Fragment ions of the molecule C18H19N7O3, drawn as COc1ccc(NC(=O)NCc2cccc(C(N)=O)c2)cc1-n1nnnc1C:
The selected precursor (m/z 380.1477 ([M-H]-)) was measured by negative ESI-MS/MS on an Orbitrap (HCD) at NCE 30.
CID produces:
Mz 41.9984 Int 12 (CNO-)
Mz 120.0331 Int 2
Mz 147.0567 Int 3 (C8H7N2O-)
Mz 157.0410 Int 8 (C9H5N2O-)
Mz 161.0599 Int 15
Mz 175.0517 Int 100 (C9H7N2O2-)
Mz 187.0391 Int 4
Mz 189.0660 Int 85
Mz 204.0895 Int 11 (C9H10N5O-)
Mz 295.1212 Int 4
Mz 312.1552 Int 7
